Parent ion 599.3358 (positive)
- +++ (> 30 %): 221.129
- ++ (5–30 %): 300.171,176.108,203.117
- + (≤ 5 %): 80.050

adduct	[2M+H]+
formula	C17H21N3O2
precursor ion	C34H43N6O4+
fragments	300.171 C17H22N3O2+, 221.129 C12H17N2O2+, 176.108 C11H14NO+
groups	lactam, methoxy, secondary amine, benzene ring
smiles	COc1ccccc1N1CCCC(NCc2cc[nH]c2)C1=O
instrument	Bruker timsTOF Pro 2
collision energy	20/40/60 eV combined
ccs	238.3
